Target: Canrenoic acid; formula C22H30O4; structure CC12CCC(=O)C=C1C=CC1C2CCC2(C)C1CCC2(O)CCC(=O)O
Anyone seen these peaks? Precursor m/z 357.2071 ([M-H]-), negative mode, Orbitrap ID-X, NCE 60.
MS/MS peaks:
(71.0497,100%)[C4H7O-]  (123.0809,3%)[C8H11O-]  (145.0651,38%)[C10H9O-]  (173.0963,6%)[C12H13O-]  (229.1589,5%)[C16H21O-]  (241.1589,2%)[C17H21O-]  (283.1694,3%)[C19H23O2-]  (313.2165,6%)[C21H29O2-]
